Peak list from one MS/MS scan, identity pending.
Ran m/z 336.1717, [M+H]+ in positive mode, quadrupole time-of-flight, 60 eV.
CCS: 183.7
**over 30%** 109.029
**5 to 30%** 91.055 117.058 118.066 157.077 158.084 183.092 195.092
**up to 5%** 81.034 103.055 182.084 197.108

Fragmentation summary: 183.092 C12H11N2+; 158.084 C10H10N2+; 157.077 C10H9N2+; 118.066 C8H8N+; 109.029 C6H5O2+. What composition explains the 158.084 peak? C10H10N2+. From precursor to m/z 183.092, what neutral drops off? C8H11NO2. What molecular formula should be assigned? C20H21N3O2. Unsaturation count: 12. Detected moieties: amide, benzene ring, piperidine, furan, imidazole. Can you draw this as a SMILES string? Cc1ccoc1C(=O)N1CCCCC1c1nc(-c2ccccc2)c[nH]1.
